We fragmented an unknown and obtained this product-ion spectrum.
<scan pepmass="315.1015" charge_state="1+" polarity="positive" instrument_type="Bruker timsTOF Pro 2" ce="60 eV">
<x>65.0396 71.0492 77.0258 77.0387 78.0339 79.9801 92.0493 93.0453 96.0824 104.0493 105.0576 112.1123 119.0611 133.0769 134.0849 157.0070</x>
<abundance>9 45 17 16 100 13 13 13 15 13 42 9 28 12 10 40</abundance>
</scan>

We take [M+H]+, so the intact neutral weighs 315.1015 - 1.0073 = 314.0942 Da.
Of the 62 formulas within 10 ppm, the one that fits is C13H18N2O5S (+1.8 ppm, RDBE 6).
Formulas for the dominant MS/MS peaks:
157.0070 C5H5N2O2S+, loss of C8H14O3
96.0824 C6H10N+, loss of C7H9NO5S
92.0493 C6H6N+, loss of C7H13NO5S
79.9801 H2NO2S+, loss of C13H17NO3
78.0339 C5H4N+, loss of C8H15NO5S
77.0387 C6H5+, loss of C7H14N2O5S
77.0258 C5H3N+, loss of C8H16NO5S
71.0492 C4H7O+, loss of C9H12N2O4S
65.0396 C5H5+, loss of C8H14N2O5S
Correct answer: CCC(NS(=O)(=O)c1ccc(C(=O)O)nc1)C1CCCO1 with formula C13H18N2O5S
